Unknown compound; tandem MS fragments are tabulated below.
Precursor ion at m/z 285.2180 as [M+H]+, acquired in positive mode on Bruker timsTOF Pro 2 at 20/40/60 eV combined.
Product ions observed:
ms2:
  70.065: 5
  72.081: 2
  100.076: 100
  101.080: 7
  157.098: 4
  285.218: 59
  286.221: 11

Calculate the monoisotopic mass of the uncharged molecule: 284.2100. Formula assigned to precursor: C15H29N2O3+. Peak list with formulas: 157.098 C7H13N2O2+; 100.076 C5H10NO+; 70.065 C4H8N+. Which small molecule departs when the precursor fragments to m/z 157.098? C8H16O. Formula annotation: C15H28N2O3. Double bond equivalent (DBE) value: 3. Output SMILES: CC(C)(C)C1OCCC1CNC(=O)CN1CCOCC1.
